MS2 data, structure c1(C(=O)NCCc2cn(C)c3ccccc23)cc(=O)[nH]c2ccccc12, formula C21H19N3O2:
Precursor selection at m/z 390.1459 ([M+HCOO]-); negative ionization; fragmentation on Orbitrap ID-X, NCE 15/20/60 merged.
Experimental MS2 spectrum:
intense: [144.0447,344.1402]
moderate: [44.9976,116.0499]
